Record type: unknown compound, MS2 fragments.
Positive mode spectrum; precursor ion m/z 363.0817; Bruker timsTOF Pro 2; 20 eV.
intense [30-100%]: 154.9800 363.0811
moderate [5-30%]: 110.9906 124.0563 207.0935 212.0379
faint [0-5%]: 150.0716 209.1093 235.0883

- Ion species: [M+H]+
- MONOISOTOPIC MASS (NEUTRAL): 362.0737
- What's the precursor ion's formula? C17H16FN2O4S+
- Candidate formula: C17H15FN2O4S
- Write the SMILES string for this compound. CN(C(=O)c1ccc(C(=O)O)s1)C1CCN(c2ccccc2F)C1=O
